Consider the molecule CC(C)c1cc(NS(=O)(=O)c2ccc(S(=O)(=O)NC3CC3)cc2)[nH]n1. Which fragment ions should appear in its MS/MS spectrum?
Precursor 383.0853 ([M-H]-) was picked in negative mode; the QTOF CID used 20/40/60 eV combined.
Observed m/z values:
peakList:
  - {peak_mz: 76.0318, rel_int: 7, ion: "C6H4-"}
  - {peak_mz: 93.0344, rel_int: 2}
  - {peak_mz: 120.0125, rel_int: 4, ion: "C3H6NO2S-"}
  - {peak_mz: 139.9938, rel_int: 32}
  - {peak_mz: 196.0439, rel_int: 17, ion: "C9H10NO2S-"}
  - {peak_mz: 199.1115, rel_int: 5}
  - {peak_mz: 212.0388, rel_int: 16}
  - {peak_mz: 215.1070, rel_int: 2}
  - {peak_mz: 248.0500, rel_int: 7, ion: "C11H10N3O2S-"}
  - {peak_mz: 260.0067, rel_int: 10, ion: "C9H10NO4S2-"}
  - {peak_mz: 262.0665, rel_int: 2, ion: "C12H12N3O2S-"}
  - {peak_mz: 263.0742, rel_int: 37}
  - {peak_mz: 319.1247, rel_int: 4}
  - {peak_mz: 383.0859, rel_int: 100, ion: "C15H19N4O4S2-"}
Collision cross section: 185.6
